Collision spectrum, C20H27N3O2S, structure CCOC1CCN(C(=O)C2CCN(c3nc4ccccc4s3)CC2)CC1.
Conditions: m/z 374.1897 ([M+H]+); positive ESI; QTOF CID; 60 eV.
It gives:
short, below 5%: 201.0490; 215.0643; 175.0347
medium, 5-30%: 136.0226; 217.0804; 162.0379
tall, above 30% of base peak: 163.0329; 189.0490
